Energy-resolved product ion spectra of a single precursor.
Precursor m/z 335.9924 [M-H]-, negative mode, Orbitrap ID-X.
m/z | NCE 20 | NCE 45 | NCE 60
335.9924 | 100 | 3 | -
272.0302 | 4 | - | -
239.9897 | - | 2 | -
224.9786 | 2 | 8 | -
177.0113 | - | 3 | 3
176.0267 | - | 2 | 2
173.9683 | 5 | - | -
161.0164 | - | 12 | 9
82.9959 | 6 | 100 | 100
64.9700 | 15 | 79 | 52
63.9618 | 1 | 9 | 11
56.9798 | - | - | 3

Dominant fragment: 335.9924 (C15H11ClNO2S2-) at low energy, 82.9959 (C4H3S-) at high energy.
Question: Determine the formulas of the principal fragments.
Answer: 161.0164 C10H6Cl-; 82.9959 C4H3S-; 64.9700 HO2S-; 63.9618 O2S-
Question: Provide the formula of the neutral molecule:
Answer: C15H12ClNO2S2
Question: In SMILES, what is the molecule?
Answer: O=S(=O)(NCc1cccs1)c1ccc(Cl)c2ccccc12
